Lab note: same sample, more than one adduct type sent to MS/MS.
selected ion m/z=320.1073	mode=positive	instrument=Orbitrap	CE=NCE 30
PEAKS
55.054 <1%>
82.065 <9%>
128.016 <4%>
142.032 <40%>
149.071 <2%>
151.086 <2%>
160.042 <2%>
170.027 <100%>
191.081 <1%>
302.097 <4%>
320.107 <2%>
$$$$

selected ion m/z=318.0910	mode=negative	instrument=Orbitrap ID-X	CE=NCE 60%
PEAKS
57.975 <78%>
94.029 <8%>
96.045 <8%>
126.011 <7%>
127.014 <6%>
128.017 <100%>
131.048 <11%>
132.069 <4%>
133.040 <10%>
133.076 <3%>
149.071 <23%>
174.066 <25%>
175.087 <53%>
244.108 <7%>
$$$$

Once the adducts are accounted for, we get 319.1000 from 320.1073 as [M+H]+; 319.0983 from 318.0910 as [M-H]-.
formula: C15H17N3O3S
fragments: from the [M-H]- precursor, 175.087 C10H11N2O-, 149.071 C8H9N2O-, 133.040 C7H5N2O-, 128.017 C5H6NOS-, 57.975 CNS-
smiles: CC(=O)Nc1ccc(NC(=O)CSc2nc(C)c(C)o2)cc1
